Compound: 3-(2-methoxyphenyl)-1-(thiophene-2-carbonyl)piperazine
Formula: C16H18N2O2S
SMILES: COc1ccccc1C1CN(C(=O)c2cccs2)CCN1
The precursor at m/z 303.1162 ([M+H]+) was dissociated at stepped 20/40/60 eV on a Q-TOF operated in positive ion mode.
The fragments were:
82.9953 5, 99.0557 3, 105.0708 2, 110.9907 100, 118.0421 4, 135.0806 2, 150.0921 7, 154.0329 88
156.0297 6, 219.1130 3, 286.0896 13, 303.1162 17
Collision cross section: 171.8
